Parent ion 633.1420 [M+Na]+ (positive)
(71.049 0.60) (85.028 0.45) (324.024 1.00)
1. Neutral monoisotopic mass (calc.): 610.1534
2. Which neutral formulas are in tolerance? C28H29Cl2N8O2P (-0.1 ppm), C27H30O16 (-1.0 ppm), C33H27F5N2S2 (-1.3 ppm), C18H34ClF6N6O2PS2 (+2.1 ppm); 511 CHNOPSFCl formulas within 5 ppm
3. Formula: C27H30O16
4. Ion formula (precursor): C27H30NaO16+
5. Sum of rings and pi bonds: 13
6. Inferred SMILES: CC1OC(OCC2OC(Oc3c(-c4ccc(O)c(O)c4)oc4cc(O)cc(O)c4c3=O)C(O)C(O)C2O)C(O)C(O)C1O
7. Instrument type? Orbitrap ID-X
8. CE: NCE 60
